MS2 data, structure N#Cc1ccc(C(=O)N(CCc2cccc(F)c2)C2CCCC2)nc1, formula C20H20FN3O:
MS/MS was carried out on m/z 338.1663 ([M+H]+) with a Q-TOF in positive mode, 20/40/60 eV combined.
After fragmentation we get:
strong (>30%): 270.1043 [C15H13FN3O+] 123.0609 [C8H8F+] 103.0546 [C8H7+]
medium (5-30%): 252.0941 [C15H11FN3+] 103.0294 [C6H3N2+] 77.0388 [C6H5+]
weak (<5%): 148.0512 [C7H6N3O+] 131.0242 [C7H3N2O+] 102.0461 76.0183 [C5H2N+]
